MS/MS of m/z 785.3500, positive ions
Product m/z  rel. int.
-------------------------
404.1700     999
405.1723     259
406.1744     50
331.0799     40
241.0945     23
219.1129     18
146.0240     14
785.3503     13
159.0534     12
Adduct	[2M+Na]+
Neutral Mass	381.1801
Formula	C20H23N5O3
Fragments	404.1700 C20H23N5NaO3+
Smiles	CCN(CC)C(=O)c1ccccc1NC(=O)c1cc(Cn2cc(C)cn2)on1
Instrument	Bruker timsTOF Pro 2
Collision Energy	stepped 20/40/60 eV
Ccs	274.8
